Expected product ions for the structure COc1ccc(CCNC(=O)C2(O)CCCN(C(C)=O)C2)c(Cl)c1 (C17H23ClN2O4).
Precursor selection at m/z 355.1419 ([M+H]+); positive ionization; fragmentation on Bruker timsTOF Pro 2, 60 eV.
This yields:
high, above 30% of base peak | 169.0422 [C9H10ClO+]; 134.0734; 133.0657 [C9H9O+]; 110.0609 [C6H8NO+]; 103.0551 [C8H7+]; 100.0762 [C5H10NO+]; 84.0809 [C5H10N+]
mid, 5-30% | 154.0189 [C8H7ClO+]; 119.0492 [C8H7O+]; 118.0419; 82.0652 [C5H8N+]
CCS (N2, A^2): 176.6
